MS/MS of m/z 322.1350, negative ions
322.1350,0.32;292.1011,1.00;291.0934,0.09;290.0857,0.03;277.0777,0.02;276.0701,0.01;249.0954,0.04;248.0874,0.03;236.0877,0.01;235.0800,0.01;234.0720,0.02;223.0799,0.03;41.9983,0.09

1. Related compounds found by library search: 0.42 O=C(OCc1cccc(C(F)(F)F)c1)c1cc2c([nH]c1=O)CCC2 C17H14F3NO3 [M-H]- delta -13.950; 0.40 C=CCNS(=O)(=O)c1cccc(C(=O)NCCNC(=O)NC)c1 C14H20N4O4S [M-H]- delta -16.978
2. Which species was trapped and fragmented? [M-H]-
3. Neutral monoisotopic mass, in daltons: 323.1434
4. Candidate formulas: C14H18F5N3 (+0.6 ppm), C15H27Cl2NO2 (+1.2 ppm), C19H18FN3O (-3.4 ppm); 17 CHNOPSFCl formulas within 5 ppm
5. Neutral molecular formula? C19H18FN3O
6. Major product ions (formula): 292.1011 C18H13FN2O-; 291.0934 C18H12FN2O-; 249.0954 C17H12FN-; 41.9983 CNO-
7. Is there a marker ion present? 41.9983 = cyanate
8. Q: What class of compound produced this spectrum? Indoles
9. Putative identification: Rucaparib
10. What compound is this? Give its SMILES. CNCc1ccc(-c2[nH]c3cc(F)cc4c3c2CCNC4=O)cc1
11. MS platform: Orbitrap ID-X
12. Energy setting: merged NCE 20/45/60
